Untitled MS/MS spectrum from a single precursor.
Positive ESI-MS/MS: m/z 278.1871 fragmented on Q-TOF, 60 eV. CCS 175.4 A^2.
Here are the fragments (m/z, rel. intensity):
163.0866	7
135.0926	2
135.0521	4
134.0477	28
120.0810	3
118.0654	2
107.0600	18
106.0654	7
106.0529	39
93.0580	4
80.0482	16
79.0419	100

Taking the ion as [M+H]+, the neutral mass is 278.1871 - 1.0073 = 277.1798 Da.
The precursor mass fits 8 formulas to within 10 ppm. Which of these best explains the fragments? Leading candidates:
C8H23N9S +0.4 ppm, 43%
C15H23N3O2 +2.9 ppm, 81%
C8H20FN9O +8.4 ppm, 75%
Most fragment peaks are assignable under C15H23N3O2, so it is kept (+2.9 ppm, RDBE 6).
Here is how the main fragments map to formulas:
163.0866 C9H11N2O+, loss of C6H13NO
134.0477 C7H6N2O+, loss of C8H18NO
106.0654 C7H8N+, loss of C8H16N2O2
106.0529 C6H6N2+, loss of C9H18NO2
93.0580 C6H7N+, loss of C9H17N2O2
79.0419 C5H5N+, loss of C10H19N2O2
Everything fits 2,6-dimethyl-N-[1-(pyridin-4-yl)propyl]morpholine-4-carboxamide, C15H23N3O2, SMILES C(CC)(NC(=O)N1CC(C)OC(C)C1)c1ccncc1.
